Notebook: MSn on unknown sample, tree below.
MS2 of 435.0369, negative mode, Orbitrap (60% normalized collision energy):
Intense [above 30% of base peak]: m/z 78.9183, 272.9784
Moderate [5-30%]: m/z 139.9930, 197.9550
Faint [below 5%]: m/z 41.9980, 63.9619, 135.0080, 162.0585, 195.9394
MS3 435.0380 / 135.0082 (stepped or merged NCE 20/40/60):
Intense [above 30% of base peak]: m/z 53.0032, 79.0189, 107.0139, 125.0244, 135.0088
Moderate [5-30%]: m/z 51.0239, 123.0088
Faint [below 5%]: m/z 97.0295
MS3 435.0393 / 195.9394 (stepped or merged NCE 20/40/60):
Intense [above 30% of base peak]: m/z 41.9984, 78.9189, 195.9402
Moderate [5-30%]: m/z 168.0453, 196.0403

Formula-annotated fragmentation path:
C19H20BrN2O3S-, minus C12H17NO2S gives C7H3BrNO-
Question: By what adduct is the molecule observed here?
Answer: [M-H]-
Question: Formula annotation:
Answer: C19H21BrN2O3S
Question: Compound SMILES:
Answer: CN(C1CCCC1)S(=O)(=O)c1ccc(C(=O)Nc2cccc(Br)c2)cc1
